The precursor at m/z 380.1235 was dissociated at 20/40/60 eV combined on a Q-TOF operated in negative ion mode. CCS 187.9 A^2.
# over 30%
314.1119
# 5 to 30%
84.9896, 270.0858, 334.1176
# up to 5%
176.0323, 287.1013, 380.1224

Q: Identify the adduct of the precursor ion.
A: [M+HCOO]-
Q: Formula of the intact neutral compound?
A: C14H17F4N3O2
Q: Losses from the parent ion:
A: CH2O2 (formic acid from the adduct) to 334.1176
Q: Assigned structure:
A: O=C(NCCF)NC1CCN(c2cccc(OC(F)(F)F)c2)C1
